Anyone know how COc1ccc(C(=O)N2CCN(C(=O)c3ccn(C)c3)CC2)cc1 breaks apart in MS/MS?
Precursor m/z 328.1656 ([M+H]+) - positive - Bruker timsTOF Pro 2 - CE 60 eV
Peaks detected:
| m/z | rel. int. |
|---|---|
| 77.039 | 170 |
| 80.050 | 131 |
| 92.026 | 112 |
| 107.050 | 79 |
| 108.045 | 999 |
| 135.045 | 185 |
Ion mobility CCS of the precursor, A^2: 181.9
